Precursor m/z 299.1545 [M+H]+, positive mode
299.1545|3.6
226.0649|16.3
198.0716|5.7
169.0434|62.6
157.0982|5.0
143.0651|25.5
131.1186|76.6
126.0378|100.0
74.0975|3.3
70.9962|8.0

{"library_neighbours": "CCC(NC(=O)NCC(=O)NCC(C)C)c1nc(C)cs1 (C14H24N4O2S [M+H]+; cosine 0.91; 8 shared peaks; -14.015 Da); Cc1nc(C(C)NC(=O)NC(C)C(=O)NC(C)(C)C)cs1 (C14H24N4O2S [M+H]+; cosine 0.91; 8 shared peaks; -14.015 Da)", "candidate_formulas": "C11H27N2O3PS (-2.6 ppm), C13H22N4O2S (+2.9 ppm), C12H24ClFN2O3 (+4.3 ppm); 27 CHNOPSFCl formulas within 10 ppm", "formula": "C13H22N4O2S", "precursor_ion": "C13H23N4O2S+", "fragments": "226.0649 C9H12N3O2S+; 198.0716 C8H12N3OS+; 169.0434 C7H9N2OS+; 157.0982 C7H13N2O2+; 143.0651 C6H11N2S+; 131.1186 C6H15N2O+; 126.0378 C6H8NS+; 74.0975 C4H12N+", "groups": "amide; urea; thiazole", "smiles": "C(C)c1nc(CNC(=O)NCC(=O)NCC(C)C)cs1", "instrument": "Bruker timsTOF Pro 2", "collision_energy": "20/40/60 eV combined"}
